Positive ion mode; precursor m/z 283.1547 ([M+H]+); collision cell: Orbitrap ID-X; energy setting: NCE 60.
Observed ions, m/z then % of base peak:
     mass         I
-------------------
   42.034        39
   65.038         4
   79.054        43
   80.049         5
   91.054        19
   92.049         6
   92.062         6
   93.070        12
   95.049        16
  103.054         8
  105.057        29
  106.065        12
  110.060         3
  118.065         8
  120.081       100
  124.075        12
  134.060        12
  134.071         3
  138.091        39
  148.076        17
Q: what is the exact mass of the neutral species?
282.1481
Assignment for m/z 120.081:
C8H10N+
Seeing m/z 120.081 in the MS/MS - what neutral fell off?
C8H9N3O
What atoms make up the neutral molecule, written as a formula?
C16H18N4O
functional_groups:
amide; aniline nitrogen; benzene ring
Inferred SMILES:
CN(C)c1cccc(C(=O)Nc2nccnc2C2CC2)c1
